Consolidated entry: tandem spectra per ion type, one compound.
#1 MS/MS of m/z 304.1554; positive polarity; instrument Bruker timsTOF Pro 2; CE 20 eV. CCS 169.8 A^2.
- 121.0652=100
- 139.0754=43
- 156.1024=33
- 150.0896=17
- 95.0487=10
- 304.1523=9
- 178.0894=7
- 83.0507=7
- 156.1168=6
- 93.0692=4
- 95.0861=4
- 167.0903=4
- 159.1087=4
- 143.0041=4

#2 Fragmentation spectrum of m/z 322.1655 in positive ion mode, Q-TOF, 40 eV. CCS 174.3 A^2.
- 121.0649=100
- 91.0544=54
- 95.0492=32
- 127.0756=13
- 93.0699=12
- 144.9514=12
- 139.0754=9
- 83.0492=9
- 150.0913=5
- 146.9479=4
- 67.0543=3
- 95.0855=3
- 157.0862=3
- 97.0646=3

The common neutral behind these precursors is 321.1587 from 304.1554 as [M+H-H2O]+; 321.1582 from 322.1655 as [M+H]+.
1. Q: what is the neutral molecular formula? C17H23NO5
2. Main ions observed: from the [M+H]+ precursor, 127.0756 C7H11O2+, 121.0649 C8H9O+, 95.0492 C6H7O+, 93.0699 C7H9+, 91.0544 C7H7+
3. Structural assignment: COc1ccccc1CC(=O)NCC(C(=O)O)C1CCOCC1
4. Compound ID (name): 3-[2-(2-methoxyphenyl)acetamido]-2-(oxan-4-yl)propanoic acid
